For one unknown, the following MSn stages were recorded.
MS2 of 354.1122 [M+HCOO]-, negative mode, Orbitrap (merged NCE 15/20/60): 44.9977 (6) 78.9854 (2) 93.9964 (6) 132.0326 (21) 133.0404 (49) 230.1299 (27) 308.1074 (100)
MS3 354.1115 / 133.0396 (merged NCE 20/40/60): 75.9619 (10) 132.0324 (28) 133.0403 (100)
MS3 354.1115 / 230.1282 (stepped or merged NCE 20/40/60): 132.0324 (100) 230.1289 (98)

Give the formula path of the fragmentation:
C15H20N3O5S-, minus C2H4O4S gives C13H16N3O-
Molecular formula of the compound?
C14H19N3O3S
Structure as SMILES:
CS(=O)(=O)N1CCC(CNc2nc3ccccc3o2)CC1
